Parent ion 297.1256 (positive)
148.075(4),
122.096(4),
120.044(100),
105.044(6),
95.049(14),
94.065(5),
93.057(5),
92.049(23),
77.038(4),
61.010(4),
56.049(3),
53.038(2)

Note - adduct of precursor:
[M+H]+
Formulas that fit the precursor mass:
C13H22ClFO4 (-2.5 ppm), C14H20N2O3S (-3.8 ppm), C11H22Cl2N4O (+4.2 ppm); 17 CHNOPSFCl formulas within 5 ppm
Formula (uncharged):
C14H20N2O3S
Label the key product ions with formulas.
122.096 C8H12N+, 120.044 C7H6NO+, 105.044 C6H5N2+, 94.065 C6H8N+, 93.057 C6H7N+, 92.049 C6H6N+, 77.038 C6H5+, 61.010 C2H5S+
Which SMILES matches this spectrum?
CCN(C(=O)NC(CCSC)C(=O)O)c1ccccc1
Instrument:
Orbitrap ID-X
Energy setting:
60% (normalized)
